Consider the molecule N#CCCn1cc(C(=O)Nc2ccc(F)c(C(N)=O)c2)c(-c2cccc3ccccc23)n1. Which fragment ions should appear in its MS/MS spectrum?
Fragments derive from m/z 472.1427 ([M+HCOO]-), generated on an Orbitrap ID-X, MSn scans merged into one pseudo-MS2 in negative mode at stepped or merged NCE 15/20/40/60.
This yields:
# M/Z,Abund
41.9984,12.6
153.0470,6.4
193.0771,100.0
330.1046,8.2
373.1105,45.3
426.1370,55.9
